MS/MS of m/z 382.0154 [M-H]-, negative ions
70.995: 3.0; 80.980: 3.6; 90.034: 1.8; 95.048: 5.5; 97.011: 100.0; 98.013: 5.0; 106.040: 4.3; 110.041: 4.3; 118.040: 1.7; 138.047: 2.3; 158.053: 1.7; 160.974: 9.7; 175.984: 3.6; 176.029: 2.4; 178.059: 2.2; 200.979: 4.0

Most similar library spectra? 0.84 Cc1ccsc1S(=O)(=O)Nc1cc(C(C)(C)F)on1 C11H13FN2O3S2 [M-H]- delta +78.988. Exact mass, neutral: 383.0221. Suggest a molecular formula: C12H12F3N3O4S2. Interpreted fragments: 175.984 C5H6NO2S2-; 160.974 C5H5O2S2-; 106.040 C5H4N3-; 97.011 C5H5S-; 80.980 C4HS-. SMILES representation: Cc1cc(S(=O)(=O)Nc2cc(C)n(CC(F)(F)F)n2)sc1C(=O)O. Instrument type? Bruker timsTOF Pro 2. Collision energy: 60 eV. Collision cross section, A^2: 190.0.
